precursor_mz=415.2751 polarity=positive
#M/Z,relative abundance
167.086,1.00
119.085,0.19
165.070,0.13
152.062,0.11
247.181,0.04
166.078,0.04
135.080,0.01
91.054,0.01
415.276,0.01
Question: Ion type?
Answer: [M+H]+
Question: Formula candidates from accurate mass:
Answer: C28H34N2O (+1.7 ppm), C26H39O2P (-2.3 ppm), C19H40ClFN2O4 (+4.2 ppm); 24 CHNOPSFCl formulas within 5 ppm
Question: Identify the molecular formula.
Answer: C28H34N2O
Question: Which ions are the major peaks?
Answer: 247.181 C15H23N2O+, 167.086 C13H11+, 166.078 C13H10+, 165.070 C13H9+, 119.085 C9H11+
Question: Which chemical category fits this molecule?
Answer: Benzene and substituted derivatives / Diphenylmethanes
Question: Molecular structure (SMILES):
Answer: c1ccc(CCCN2CCN(CCOC(c3ccccc3)c3ccccc3)CC2)cc1
Question: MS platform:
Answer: Orbitrap ID-X
Question: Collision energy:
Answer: merged NCE 20/30/60
